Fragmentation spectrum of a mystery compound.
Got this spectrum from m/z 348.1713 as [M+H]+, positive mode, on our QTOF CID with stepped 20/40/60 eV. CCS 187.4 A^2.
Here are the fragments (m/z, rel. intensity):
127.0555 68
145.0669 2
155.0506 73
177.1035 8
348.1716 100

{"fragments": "177.1035 C10H13N2O+; 155.0506 C11H7O+; 127.0555 C10H7+", "formula": "C21H21N3O2", "rdbe": "13", "groups": "amide; aniline nitrogen; benzene ring; pyridine; morpholine", "smiles": "O=C(NCc1cccc(N2CCOCC2)n1)c1ccc2ccccc2c1"}
